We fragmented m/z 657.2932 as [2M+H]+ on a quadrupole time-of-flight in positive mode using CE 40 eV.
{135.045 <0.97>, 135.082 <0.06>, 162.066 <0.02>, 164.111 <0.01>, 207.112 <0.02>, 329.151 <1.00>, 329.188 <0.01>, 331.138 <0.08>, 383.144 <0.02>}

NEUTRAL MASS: 328.1423
FORMULA: C18H20N2O4
PRECURSOR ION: C36H41N4O8+
FRAGMENTS: 329.151 C18H21N2O4+; 135.082 C9H11O+; 135.045 C8H7O2+
DIAGNOSTIC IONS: 135.045 = methylenedioxybenzyl or methoxybenzoyl
SMILES: CCOc1cccc(CNC(=O)NCc2ccc3c(c2)OCO3)c1
